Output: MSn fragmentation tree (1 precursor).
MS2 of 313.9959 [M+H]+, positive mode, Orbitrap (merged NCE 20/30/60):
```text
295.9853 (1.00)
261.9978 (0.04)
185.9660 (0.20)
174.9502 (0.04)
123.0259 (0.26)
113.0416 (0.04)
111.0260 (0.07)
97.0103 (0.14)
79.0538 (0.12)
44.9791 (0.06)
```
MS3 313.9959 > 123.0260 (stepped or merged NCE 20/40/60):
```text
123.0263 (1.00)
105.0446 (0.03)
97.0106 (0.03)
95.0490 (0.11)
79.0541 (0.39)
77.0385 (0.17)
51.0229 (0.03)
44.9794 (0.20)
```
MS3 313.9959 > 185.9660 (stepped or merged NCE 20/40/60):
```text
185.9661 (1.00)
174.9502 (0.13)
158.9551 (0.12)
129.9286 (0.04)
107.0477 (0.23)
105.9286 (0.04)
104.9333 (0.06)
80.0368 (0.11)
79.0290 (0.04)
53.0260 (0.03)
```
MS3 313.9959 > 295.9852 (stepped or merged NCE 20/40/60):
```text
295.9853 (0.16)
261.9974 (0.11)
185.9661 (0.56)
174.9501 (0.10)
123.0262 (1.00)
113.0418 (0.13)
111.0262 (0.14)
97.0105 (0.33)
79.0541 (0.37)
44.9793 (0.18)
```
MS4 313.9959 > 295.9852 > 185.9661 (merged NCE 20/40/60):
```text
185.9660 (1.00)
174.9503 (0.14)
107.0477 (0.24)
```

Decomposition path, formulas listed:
C11H13BrN3OS+ -(C4H6BrN3O)-> C7H7S+
C11H13BrN3OS+ -(C6H8OS)-> C5H5BrN3+
C11H13BrN3OS+ -(H2O)-> C11H11BrN3S+ -(C6H6S)-> C5H5BrN3+
Neutral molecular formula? C11H12BrN3OS. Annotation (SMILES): Cc1ccsc1C(O)CNc1ncc(Br)cn1.
